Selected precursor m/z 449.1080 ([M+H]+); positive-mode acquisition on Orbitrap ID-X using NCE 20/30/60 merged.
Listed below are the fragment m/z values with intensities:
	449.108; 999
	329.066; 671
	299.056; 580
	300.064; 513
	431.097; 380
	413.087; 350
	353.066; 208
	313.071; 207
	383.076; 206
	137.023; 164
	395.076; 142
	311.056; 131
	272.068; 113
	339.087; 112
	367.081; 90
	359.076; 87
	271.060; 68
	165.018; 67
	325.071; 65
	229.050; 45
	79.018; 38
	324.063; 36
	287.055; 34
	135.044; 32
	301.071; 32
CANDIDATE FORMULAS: C12H22FN4O11P (+0.1 ppm), C11H24ClF3N4O7S (+0.2 ppm), C21H20O11 (+0.4 ppm), C25H18ClF5 (-2.2 ppm), C16H20ClF2N6O3P (+3.6 ppm); 173 CHNOPSFCl formulas within 5 ppm
FORMULA: C21H20O11
FRAGMENTS: 431.097 C21H19O10+; 413.087 C21H17O9+; 383.076 C20H15O8+; 353.066 C19H13O7+; 329.066 C17H13O7+; 313.071 C17H13O6+; 300.064 C16H12O6+; 299.056 C16H11O6+
NEUTRAL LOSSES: H2O (water) to 431.097, H4O2 (two waters) to 413.087
CLASS: Phenylpropanoids and polyketides > Flavonoids > Flavonoid glycosides
SMILES: O=c1cc(-c2ccc(O)c(O)c2)oc2c(C3OC(CO)C(O)C(O)C3O)c(O)cc(O)c12
NAME: Orientin
REPORTED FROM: Passiflora incarnata, Vitex polygama, Trollius chinensis and others
